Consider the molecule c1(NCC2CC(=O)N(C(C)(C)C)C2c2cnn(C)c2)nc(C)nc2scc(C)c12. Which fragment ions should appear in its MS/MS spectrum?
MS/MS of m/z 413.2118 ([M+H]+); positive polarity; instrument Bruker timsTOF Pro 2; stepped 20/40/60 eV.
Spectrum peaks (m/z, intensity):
Minor [below 5%]: 95.061 [C5H7N2+] / 124.022 / 133.077 [C8H9N2+] / 149.072 [C8H9N2O+] / 151.033 [C7H7N2S+] / 180.060 [C8H10N3S+] | Intermediate [5-30%]: 121.077 [C7H9N2+] / 161.072 [C9H9N2O+] / 163.033 [C8H7N2S+] / 166.098 [C8H12N3O+] / 178.098 [C9H12N3O+] / 222.161 [C12H20N3O+] / 234.161 [C13H20N3O+] / 357.151 [C17H21N6OS+] | Dominant [above 30% of base peak]: 192.060 [C9H10N3S+] / 413.213 [C21H29N6OS+]
Ion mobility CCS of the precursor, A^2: 197.0
